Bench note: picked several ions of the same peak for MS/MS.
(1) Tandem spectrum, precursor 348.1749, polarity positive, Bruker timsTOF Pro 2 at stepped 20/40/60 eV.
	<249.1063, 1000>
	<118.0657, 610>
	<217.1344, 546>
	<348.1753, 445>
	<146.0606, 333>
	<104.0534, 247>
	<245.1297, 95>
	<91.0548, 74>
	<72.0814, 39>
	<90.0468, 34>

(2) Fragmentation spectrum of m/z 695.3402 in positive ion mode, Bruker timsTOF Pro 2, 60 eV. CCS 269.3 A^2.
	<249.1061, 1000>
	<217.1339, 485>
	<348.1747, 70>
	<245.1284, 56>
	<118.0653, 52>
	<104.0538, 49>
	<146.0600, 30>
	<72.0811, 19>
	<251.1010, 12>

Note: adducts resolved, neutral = 347.1676 from 348.1749 as [M+H]+; 347.1665 from 695.3402 as [2M+H]+.
FORMULA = C18H25N3O2S
FRAGMENTS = from the [M+H]+ precursor, 249.1063 C13H17N2OS+, 217.1344 C13H17N2O+, 146.0606 C9H8NO+, 118.0657 C8H8N+, 104.0534 C4H10NS+
SMILES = CN(C(=O)CNc1ccc(CC(=O)N2CCSCC2)cc1)C1CC1
